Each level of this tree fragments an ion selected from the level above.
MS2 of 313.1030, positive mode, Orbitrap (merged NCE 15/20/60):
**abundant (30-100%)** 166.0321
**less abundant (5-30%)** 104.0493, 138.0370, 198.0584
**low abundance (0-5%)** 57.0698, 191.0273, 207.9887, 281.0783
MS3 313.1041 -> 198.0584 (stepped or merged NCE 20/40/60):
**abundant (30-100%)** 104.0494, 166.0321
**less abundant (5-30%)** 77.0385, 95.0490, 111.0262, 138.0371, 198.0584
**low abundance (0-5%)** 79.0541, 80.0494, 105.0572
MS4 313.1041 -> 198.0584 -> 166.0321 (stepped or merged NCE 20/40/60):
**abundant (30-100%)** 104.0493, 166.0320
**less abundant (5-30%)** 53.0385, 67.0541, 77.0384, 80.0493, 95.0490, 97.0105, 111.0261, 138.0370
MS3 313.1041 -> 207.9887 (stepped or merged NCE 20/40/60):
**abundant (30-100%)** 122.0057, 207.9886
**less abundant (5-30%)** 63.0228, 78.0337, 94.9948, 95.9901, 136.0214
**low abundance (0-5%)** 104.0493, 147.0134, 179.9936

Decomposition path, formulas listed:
C14H21N2O2S2+ -(C5H9NS)-> C9H12NO2S+ -(CH4O)-> C8H8NOS+
C14H21N2O2S2+ -(C5H15NO)-> C9H6NOS2+
Question: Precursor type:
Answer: [M+H]+
Question: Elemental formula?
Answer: C14H20N2O2S2
Question: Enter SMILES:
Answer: CCCCNC(=S)Nc1sc2c(c1C(=O)OC)CCC2
